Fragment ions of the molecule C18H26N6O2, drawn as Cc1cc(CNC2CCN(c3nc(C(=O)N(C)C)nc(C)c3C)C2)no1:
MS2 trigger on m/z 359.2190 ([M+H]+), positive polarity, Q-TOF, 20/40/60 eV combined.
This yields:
122.074[0.03];133.077[0.03];134.073[0.05];148.087[0.02];162.091[0.07];174.103[0.06];175.099[0.23];195.125[0.04];207.125[0.07];219.125[0.05];
247.156[0.07];258.136[0.05];276.183[0.15];359.221[1.00]
Collision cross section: 184.9
